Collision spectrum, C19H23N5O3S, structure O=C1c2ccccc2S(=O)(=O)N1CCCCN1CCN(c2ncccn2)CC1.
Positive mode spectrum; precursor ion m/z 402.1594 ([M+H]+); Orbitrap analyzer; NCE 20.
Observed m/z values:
MODERATE: [122.0706 [C6H8N3+]]
INTENSE: [402.1590 [C19H24N5O3S+]]
